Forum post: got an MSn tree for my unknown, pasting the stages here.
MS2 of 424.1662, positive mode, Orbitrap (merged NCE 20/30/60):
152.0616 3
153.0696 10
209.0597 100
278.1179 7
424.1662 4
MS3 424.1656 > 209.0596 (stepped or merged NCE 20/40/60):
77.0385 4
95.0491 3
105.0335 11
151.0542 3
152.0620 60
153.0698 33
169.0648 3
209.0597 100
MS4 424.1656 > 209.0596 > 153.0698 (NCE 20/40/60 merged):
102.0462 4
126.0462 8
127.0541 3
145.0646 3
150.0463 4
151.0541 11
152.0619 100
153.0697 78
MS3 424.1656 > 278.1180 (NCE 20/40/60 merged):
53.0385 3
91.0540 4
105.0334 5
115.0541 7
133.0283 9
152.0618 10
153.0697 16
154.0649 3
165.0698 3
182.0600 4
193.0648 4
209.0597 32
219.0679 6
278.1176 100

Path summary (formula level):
C26H22N3O3+ -(C12H13N3O)-> C14H9O2+ -(C2O2)-> C12H9+
C26H22N3O3+ -(C8H6N2O)-> C18H16NO2+
Q: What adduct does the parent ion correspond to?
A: [M+H]+
Q: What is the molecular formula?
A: C26H21N3O3
Q: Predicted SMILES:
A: O=C(c1ccccc1)c1ccccc1C(=O)N1CCC(Oc2cnc3ccccc3n2)C1
